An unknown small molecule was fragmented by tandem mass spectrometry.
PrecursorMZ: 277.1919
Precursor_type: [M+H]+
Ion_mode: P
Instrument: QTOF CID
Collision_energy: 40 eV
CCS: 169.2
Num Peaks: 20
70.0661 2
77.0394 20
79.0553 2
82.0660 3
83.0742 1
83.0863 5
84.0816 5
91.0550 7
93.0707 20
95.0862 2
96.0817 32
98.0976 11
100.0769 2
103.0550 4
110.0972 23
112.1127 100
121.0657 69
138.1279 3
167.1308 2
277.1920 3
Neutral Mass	276.1838
Precursor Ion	C16H25N2O2+
Fragments	121.0657 C8H9O+, 112.1127 C7H14N+, 110.0972 C7H12N+, 96.0817 C6H10N+, 77.0394 C6H5+
Diagnostic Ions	84.0816 = tetrahydropyridinium (piperidine type), 77.0394 = phenyl
Formula	C16H24N2O2
Rdbe	6
Groups	amide, secondary amine, benzene ring, piperidine
Smiles	CC(Oc1ccccc1)C(=O)NCC1(C)CCNCC1
Name	N-[(4-methylpiperidin-4-yl)methyl]-2-phenoxypropanamide
